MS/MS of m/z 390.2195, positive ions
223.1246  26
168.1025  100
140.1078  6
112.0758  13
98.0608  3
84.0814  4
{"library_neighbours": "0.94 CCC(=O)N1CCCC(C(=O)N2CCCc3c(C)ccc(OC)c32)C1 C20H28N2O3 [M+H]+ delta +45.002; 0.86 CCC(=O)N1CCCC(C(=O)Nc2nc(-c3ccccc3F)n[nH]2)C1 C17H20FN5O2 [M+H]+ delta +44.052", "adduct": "[M+H]+", "candidate_formulas": "C21H28FN3O3 (+1.9 ppm), C19H25F2N7 (-4.4 ppm), C15H33ClFN3O5 (+7.6 ppm), C19H36NO3PS (-8.0 ppm); 62 CHNOPSFCl formulas within 10 ppm", "formula": "C21H28FN3O3", "fragments": "223.1246 C12H16FN2O+, 140.1078 C8H14NO+, 112.0758 C6H10NO+, 84.0814 C5H10N+", "groups": "amide; benzene ring; piperidine; aryl fluoride", "smiles": "CCC(=O)N1CCCCC1C(=O)N1CCC(C(=O)Nc2ccc(F)cc2)CC1", "name": "N-(4-fluorophenyl)-1-(1-propanoylpiperidine-2-carbonyl)piperidine-4-carboxamide", "instrument": "Bruker timsTOF Pro 2", "collision_energy": "stepped 20/40/60 eV", "ccs": "284.9"}
